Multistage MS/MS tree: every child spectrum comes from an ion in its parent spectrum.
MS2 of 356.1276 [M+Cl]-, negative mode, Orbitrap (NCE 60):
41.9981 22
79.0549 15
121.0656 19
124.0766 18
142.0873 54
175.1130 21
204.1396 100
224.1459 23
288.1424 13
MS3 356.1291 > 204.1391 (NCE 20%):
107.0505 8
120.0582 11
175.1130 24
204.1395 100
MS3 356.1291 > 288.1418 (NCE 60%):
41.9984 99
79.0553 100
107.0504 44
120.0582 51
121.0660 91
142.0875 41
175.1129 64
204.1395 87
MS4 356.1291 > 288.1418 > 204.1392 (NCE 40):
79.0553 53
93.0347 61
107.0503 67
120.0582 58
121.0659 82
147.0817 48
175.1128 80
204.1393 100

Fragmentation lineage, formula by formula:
C17H23ClNO5- -(C4H5ClO4)-> C13H18NO-
- Which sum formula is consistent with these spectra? C17H23NO5
- Identify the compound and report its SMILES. COc1cc(C(=O)NC2CCOC(C)(C)C2)cc2c1OCCO2
